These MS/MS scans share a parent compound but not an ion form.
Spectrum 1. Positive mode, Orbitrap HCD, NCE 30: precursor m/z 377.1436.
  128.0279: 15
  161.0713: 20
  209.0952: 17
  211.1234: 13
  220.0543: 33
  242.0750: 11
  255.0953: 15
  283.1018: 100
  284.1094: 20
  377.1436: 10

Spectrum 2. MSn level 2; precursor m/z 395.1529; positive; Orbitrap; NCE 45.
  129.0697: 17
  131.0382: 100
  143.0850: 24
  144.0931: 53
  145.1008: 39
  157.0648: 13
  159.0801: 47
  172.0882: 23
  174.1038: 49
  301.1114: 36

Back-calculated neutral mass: 394.1469 from 377.1436 as [M+H-H2O]+, 394.1456 from 395.1529 as [M+H]+.
Question: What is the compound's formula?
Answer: C21H22N4O2S
Question: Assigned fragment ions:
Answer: from the [M+H-H2O]+ precursor, 283.1018 C15H15N4S+, 242.0750 C13H12N3S+, 220.0543 C10H10N3OS+, 128.0279 C4H6N3S+
Question: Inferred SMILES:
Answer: Nn1c(COc2ccccc2)nnc1SCC(=O)c1ccc2c(c1)CCCC2
